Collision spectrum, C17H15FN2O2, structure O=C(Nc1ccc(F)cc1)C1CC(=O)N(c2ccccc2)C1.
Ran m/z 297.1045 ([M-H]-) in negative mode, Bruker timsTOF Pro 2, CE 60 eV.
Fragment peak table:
{90.0347 51 [C6H4N-], 92.0505 114 [C6H6N-], 95.0303 56 [C6H4F-], 110.0410 1000 [C6H5FN-], 116.0133 30 [C7H2NO-], 126.0344 47 [C9H4N-], 134.0408 71 [C8H5FN-], 136.0202 186 [C7H3FNO-], 149.0272 20, 162.0366 104 [C9H5FNO-], 164.0522 185 [C9H7FNO-]}
